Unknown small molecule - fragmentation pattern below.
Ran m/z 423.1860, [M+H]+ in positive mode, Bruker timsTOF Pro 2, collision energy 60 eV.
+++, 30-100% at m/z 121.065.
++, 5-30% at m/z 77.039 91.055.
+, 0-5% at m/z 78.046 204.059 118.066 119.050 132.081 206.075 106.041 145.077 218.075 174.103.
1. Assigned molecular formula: C23H26N4O2S
2. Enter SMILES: COc1ccc(CN(C(=O)CSc2nnc(-c3cccc(C)c3)n2C)C2CC2)cc1
